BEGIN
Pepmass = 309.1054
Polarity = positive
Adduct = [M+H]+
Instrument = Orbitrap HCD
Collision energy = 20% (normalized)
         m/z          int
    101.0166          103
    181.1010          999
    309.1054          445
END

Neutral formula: C18H16N2OS
Assigned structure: CC(C(=O)Nc1nccs1)(c1ccccc1)c1ccccc1
